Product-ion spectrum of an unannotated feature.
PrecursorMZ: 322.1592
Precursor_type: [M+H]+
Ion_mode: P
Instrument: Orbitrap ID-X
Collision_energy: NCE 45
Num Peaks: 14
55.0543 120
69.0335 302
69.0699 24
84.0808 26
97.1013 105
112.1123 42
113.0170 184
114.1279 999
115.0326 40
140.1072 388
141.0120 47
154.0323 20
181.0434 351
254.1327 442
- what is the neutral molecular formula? C16H23N3O2S
- Functional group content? amide; piperidine; thiazole
- Output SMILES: CCC1CCCCN1C(=O)Cc1csc(NC(=O)C2CC2)n1
